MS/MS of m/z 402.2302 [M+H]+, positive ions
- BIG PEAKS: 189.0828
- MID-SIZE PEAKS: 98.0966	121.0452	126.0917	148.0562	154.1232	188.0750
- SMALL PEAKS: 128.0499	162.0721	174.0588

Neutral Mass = 401.2227
Formula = C21H28FN5O2
Fragments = 189.0828 C11H10FN2+; 188.0750 C11H9FN2+; 154.1232 C9H16NO+
Smiles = Cn1ccnc1C(NC(=O)NCCCN1CCCCCC1=O)c1cccc(F)c1
Instrument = Bruker timsTOF Pro 2
Collision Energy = 60 eV
Ccs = 194.3
